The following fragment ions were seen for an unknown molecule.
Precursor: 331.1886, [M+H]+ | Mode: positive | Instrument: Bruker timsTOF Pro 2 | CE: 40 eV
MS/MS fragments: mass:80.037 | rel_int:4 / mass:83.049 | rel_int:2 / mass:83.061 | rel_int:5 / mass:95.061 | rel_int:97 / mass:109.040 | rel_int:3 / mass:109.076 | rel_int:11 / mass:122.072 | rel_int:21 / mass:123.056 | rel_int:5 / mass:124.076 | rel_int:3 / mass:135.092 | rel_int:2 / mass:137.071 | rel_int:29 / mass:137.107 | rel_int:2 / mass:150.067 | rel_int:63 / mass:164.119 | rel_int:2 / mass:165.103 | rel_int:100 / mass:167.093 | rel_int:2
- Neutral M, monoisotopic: 330.1804
- Precursor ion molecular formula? C16H23N6O2+
- Which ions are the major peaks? 165.103 C9H13N2O+; 150.067 C7H8N3O+; 137.071 C7H9N2O+; 122.072 C6H8N3+; 95.061 C5H7N2+
- Which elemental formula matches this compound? C16H22N6O2
- Substructures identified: amide, aniline nitrogen, pyrazole
- SMILES: CN(C)c1cnc(C(=O)NC2CCCOC2c2cnn(C)c2)cn1
